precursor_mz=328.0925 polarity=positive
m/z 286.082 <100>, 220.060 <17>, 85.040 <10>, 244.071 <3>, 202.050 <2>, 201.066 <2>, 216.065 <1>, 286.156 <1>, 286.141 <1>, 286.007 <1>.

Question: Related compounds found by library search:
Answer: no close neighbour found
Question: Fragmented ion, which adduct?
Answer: [M+H]+
Question: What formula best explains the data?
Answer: C16H13N3O5
Question: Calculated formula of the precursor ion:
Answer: C16H14N3O5+
Question: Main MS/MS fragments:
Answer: 286.082 C14H12N3O4+, 85.040 C3H5N2O+
Question: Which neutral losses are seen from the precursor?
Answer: C2H2O (ketene) to 286.082
Question: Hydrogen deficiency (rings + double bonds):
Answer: 12
Question: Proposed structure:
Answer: CC(=O)Oc1c(C(=O)c2nnc(C)o2)c(=O)n(C)c2ccccc12
Question: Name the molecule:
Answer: 1-methyl-3-[(5-methyl-1,3,4-oxadiazol-2-yl)carbonyl]-2-oxo-1,2-dihydro-4-quinolinyl acetate
Question: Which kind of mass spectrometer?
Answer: Orbitrap ID-X
Question: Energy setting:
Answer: 20% (normalized)
